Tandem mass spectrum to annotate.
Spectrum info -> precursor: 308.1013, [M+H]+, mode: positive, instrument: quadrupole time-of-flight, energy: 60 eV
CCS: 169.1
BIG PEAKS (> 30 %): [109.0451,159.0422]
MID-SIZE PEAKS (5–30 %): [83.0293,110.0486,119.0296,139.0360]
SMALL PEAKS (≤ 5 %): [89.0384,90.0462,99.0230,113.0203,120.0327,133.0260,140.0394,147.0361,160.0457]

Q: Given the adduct [M+H]+, what is the neutral mass? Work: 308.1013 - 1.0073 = 307.0940 Da.
47 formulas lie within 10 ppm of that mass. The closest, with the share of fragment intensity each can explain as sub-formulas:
C10H10FN9O2 -0.4 ppm, 100%
C12H13F4N3O2 -1.2 ppm, 98%
C15H12F3N3O +2.5 ppm, 100%
C13H17F3NO2P -2.9 ppm, 98%
C8H15FN7O3P -5.8 ppm, 96%
The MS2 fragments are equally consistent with C15H12F3N3O and with C10H10FN9O2; C15H12F3N3O is the formula (+2.5 ppm, RDBE 10).
Product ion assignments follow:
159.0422 C8H6F3+, loss of C7H7N3O
119.0296 C8H4F+, loss of C7H9F2N3O
109.0451 C7H6F+, loss of C8H7F2N3O
Substructure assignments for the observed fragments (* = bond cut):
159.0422 *Cc1ccc(C(F)(F)F)cc1
Pretty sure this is 5,6-dimethyl-3-oxo-2-{[4-(trifluoromethyl)phenyl]methyl}-2,3-dihydropyridazine-4-carbonitrile, C15H12F3N3O, SMILES Cc1nn(Cc2ccc(C(F)(F)F)cc2)c(=O)c(C#N)c1C.
